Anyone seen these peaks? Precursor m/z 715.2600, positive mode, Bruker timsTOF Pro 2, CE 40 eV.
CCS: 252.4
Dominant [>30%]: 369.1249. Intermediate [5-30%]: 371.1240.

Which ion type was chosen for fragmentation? [2M+Na]+. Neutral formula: C18H22N2O3S. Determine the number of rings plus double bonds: 9.
